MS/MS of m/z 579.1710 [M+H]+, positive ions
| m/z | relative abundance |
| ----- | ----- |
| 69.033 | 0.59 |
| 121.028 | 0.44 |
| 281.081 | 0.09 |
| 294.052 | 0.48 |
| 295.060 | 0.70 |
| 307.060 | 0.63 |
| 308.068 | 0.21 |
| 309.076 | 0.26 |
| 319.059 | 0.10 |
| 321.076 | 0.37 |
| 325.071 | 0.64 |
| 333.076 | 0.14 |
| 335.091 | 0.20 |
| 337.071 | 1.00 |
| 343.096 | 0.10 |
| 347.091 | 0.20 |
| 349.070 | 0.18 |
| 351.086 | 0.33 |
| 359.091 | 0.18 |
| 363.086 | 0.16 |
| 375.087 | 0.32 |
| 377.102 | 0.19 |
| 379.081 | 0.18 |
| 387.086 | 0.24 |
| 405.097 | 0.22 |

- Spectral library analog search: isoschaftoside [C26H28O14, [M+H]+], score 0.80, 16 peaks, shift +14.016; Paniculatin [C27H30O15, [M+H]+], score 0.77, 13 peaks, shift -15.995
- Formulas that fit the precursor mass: C27H30O14 (+0.3 ppm), C27H25Cl2FN10 (+2.2 ppm), C22H24F2N10O5S (+3.0 ppm), C20H29F6N6O3PS (-4.6 ppm); 399 CHNOPSFCl formulas within 5 ppm
- Predicted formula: C27H30O14
- Ion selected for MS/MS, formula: C27H31O14+
- Structure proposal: CC1OC(c2c(O)c(C3OC(CO)C(O)C(O)C3O)c3oc(-c4ccc(O)cc4)cc(=O)c3c2O)C(O)C(O)C1O
- Identified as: Isoviolanthin
- Genus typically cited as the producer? Angiopteris
- MS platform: Orbitrap ID-X
- Which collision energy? NCE 60
